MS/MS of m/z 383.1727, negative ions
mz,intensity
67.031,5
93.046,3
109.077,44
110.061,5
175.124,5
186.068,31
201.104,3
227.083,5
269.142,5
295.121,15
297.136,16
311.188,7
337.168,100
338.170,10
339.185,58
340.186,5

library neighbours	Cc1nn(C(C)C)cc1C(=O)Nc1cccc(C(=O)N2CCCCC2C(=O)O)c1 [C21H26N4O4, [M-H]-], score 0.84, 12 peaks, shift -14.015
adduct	[M-H]-
neutral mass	384.1798
formula	C20H24N4O4
fragments	339.185 C19H23N4O2-, 337.168 C19H21N4O2-, 109.077 C6H9N2-
neutral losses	CO2 (carbon dioxide) to 339.185; CH2O2 (formic acid (or H2O + CO)) to 337.168
smiles	CC(C)n1ccc(C(=O)Nc2cccc(C(=O)N3CCCCC3C(=O)O)c2)n1
instrument	Bruker timsTOF Pro 2
collision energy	40 eV
ccs	197.4
